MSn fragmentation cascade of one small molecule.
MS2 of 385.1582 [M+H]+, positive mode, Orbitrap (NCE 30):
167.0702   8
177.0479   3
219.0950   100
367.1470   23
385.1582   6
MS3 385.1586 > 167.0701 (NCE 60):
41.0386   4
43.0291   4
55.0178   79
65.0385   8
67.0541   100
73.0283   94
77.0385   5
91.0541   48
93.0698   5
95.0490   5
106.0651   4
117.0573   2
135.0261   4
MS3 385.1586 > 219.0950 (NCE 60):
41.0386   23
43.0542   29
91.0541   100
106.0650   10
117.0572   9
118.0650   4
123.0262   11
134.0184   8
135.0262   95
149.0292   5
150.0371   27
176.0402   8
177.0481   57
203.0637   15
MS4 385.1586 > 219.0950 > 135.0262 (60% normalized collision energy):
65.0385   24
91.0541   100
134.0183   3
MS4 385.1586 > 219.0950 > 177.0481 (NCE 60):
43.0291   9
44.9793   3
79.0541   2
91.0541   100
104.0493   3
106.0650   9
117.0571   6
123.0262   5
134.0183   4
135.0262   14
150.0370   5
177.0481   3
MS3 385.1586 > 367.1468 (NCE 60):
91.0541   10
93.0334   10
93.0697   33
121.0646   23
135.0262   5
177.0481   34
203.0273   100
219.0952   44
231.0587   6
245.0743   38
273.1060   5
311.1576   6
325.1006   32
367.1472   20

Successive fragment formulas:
C21H25N2O3S+ -(C12H14N2S)-> C9H11O3+
C21H25N2O3S+ -(C9H10O3)-> C12H15N2S+ -(C3H6)-> C9H9N2S+
C21H25N2O3S+ -(H2O)-> C21H23N2O2S+
Formula	C21H24N2O3S
Smiles	c1cc(C(C)C)ccc1-c1csc(NC(=O)C2C3CCC(C3)C2C(=O)O)n1
